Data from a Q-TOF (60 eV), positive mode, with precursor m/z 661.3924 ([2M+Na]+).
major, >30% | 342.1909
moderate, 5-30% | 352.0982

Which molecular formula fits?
C16H25N5O2
Assigned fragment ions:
342.1909 C16H25N5NaO2+
